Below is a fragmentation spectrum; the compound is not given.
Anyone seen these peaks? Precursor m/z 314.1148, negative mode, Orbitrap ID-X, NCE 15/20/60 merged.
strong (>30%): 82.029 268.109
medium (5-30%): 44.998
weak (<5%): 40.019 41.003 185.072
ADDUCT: [M+HCOO]-
FORMULA: C15H15N3O2
SMILES: Cc1ccc2[nH]c(C(=O)NCc3cc(C)on3)cc2c1
